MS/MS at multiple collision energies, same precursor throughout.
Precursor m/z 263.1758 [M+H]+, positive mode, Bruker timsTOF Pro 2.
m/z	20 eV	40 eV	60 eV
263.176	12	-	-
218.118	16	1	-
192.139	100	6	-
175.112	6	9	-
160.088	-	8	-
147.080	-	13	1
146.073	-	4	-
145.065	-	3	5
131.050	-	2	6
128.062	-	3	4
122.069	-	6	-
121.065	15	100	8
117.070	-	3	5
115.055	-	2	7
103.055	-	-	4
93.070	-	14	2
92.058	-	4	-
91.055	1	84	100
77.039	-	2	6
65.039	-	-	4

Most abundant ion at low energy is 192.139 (C12H18NO+); at high energy it is 91.055 (C7H7+).
{"fragments": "218.118 C13H16NO2+; 192.139 C12H18NO+; 147.080 C10H11O+; 121.065 C8H9O+; 93.070 C7H9+; 91.055 C7H7+", "formula": "C15H22N2O2", "smiles": "CCNC(=O)N1CCCC1Cc1ccccc1OC"}
